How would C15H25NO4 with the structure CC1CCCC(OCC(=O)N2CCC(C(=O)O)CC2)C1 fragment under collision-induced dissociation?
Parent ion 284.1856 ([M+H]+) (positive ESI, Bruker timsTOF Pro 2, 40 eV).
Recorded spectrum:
188.0926 49 C8H14NO4+
170.0816 15 C8H12NO3+
142.0870 100 C7H12NO2+
130.0869 63 C6H12NO2+
128.0714 11 C6H10NO2+
112.0761 67 C6H10NO+
84.0810 57 C5H10N+
82.0655 13 C5H8N+
